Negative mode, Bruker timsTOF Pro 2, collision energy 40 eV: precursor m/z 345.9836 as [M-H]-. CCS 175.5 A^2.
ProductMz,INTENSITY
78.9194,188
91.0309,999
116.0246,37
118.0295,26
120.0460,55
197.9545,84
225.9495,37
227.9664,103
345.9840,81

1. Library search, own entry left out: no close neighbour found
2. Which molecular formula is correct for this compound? C14H10BrN3O3
3. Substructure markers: 78.9194 = bromide
4. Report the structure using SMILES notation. N#Cc1c[nH]c(C(=O)NCc2cc(Br)c3c(c2)OCO3)c1
5. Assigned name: N-[(7-bromo-1,3-dioxaindan-5-yl)methyl]-4-cyano-1H-pyrrole-2-carboxamide
